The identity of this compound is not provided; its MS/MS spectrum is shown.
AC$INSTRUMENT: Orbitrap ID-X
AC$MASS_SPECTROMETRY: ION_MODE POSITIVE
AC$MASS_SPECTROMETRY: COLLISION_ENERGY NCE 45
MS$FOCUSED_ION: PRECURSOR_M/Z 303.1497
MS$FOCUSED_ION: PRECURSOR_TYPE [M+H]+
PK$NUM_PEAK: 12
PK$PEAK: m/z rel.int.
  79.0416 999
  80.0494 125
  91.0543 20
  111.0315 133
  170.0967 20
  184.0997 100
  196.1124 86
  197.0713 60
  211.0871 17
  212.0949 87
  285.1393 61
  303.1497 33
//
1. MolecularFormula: C20H18N2O
2. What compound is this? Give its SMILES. Cc1ccc(N(Cc2ccccc2)C(=O)c2ccncc2)cc1
